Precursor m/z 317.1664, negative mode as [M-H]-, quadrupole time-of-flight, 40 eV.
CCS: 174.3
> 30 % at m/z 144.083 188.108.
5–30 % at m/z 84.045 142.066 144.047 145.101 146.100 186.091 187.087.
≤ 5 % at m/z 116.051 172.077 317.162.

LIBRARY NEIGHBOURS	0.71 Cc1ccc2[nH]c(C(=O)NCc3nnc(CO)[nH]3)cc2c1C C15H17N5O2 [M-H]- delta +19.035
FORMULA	C21H22N2O
FRAGMENTS	188.108 C12H14NO-; 187.087 C11H11N2O-; 146.100 C10H12N-; 144.083 C10H10N-; 142.066 C10H8N-
SMILES	O=C(CCc1c[nH]c2ccccc12)NC1CCCc2ccccc21
